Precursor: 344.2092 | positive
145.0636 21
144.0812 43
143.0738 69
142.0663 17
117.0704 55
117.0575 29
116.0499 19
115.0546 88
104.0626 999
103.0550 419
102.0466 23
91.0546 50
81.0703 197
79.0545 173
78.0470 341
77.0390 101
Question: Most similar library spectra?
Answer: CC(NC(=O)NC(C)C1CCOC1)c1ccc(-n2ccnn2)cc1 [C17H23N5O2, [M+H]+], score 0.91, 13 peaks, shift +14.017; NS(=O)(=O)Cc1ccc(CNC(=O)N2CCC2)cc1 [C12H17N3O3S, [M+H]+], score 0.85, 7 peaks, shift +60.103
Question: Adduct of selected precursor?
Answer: [M+H]+
Question: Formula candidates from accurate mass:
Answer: C10H27ClFN9O (+2.4 ppm), C18H25N5O2 (+3.2 ppm), C14H30FNO7 (+3.8 ppm), C17H29NO6 (+7.1 ppm); 27 CHNOPSFCl formulas within 10 ppm
Question: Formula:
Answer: C18H25N5O2
Question: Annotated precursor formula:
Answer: C18H26N5O2+
Question: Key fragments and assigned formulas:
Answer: 104.0626 C8H8+, 103.0550 C8H7+, 81.0703 C6H9+, 79.0545 C6H7+, 78.0470 C6H6+
Question: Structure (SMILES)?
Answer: COCC1(CNC(=O)NC(C)c2ccc(-n3ccnn3)cc2)CCC1
Question: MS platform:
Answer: Bruker timsTOF Pro 2
Question: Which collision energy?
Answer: 60 eV
Question: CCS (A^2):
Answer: 183.6
